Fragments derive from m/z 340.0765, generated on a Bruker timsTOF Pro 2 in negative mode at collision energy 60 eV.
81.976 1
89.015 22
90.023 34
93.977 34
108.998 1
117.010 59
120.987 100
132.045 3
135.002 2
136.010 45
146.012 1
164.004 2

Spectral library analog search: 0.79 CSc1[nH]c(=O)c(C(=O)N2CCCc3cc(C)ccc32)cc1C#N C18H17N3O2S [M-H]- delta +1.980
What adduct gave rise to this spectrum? [M-H]-
Possible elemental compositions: C17H15N3O3S (+1.1 ppm), C13H18ClF2NO5 (-1.1 ppm), C13H19F3NO2PS (+3.4 ppm), C14H13F6NO2 (-3.7 ppm), C15H14F3N3OS (+8.2 ppm); 84 CHNOPSFCl formulas within 10 ppm
What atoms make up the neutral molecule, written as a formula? C17H15N3O3S
Ion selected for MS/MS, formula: C17H14N3O3S-
What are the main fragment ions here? 136.010 C6H4N2S-; 132.045 C8H6NO-; 120.987 C5HN2S-; 117.010 C6HN2O-; 90.023 C5H2N2-; 89.015 C5HN2-
The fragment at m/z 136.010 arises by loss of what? C11H10NO3
Give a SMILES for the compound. COc1ccc2c(c1)CCN2C(=O)c1cc(C#N)c(SC)[nH]c1=O
Compound: 5-(5-methoxy-2,3-dihydro-1H-indole-1-carbonyl)-2-(methylsulfanyl)-6-oxo-1,6-dihydropyridine-3-carbonitrile
